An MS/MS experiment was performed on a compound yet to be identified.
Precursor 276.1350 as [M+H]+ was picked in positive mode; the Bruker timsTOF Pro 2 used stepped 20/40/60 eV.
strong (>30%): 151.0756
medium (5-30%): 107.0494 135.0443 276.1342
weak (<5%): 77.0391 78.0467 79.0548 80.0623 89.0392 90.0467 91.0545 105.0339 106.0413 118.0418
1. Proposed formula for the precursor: C14H18N3O3+
2. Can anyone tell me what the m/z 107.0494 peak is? C7H7O+
3. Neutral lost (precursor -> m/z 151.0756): C5H7N3O
4. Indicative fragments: 107.0494 = hydroxybenzyl, 91.0545 = benzyl/tropylium, 77.0391 = phenyl
5. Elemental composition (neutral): C14H17N3O3
6. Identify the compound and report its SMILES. COc1ccc(CN(C)c2cc(O)ncn2)cc1OC
